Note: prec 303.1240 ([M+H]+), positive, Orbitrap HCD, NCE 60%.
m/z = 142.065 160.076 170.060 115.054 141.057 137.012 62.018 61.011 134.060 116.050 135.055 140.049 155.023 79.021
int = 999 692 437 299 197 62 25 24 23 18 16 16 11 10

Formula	C18H14N4O
Name	MKI-1
Smiles	O=C(Nc1nc2ccccc2[nH]1)c1cccc(-n2cccc2)c1
